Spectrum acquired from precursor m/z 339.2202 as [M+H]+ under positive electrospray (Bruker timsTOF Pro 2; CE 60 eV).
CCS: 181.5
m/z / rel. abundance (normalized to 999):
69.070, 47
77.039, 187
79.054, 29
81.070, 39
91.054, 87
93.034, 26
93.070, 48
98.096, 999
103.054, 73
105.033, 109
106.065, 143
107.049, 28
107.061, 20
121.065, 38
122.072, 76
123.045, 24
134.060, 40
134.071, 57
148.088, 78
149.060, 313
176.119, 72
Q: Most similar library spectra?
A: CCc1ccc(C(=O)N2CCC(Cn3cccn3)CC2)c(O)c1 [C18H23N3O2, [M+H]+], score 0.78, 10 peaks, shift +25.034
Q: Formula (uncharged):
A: C20H26N4O
Q: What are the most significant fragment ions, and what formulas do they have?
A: 106.065 C7H8N+; 98.096 C6H12N+; 77.039 C6H5+
Q: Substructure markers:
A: 105.033 = benzoyl; 91.054 = benzyl/tropylium; 77.039 = phenyl
Q: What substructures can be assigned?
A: amide; secondary amine; tertiary amine; benzene ring; pyridine
Q: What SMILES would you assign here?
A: NC(=O)c1ccc(CN(Cc2ccccn2)C2CCCNCC2)cc1
